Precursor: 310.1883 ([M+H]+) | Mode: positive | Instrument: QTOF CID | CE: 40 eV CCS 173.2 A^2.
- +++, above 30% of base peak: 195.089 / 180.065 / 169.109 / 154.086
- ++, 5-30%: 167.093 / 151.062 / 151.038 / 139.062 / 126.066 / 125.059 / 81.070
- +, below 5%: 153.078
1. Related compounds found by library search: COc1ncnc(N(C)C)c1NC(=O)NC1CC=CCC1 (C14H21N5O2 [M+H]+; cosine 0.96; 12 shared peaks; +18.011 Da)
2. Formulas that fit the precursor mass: C14H23N5O3 (+3.0 ppm), C9H21F2N9O (-8.7 ppm), C14H26ClF2N3 (+8.7 ppm), C19H23N3O (-10.0 ppm); 14 CHNOPSFCl formulas within 10 ppm
3. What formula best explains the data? C14H23N5O3
4. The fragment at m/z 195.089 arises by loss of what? C6H13NO
5. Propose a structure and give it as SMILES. COc1ncnc(N(C)C)c1NC(=O)NC1CCCCC1O
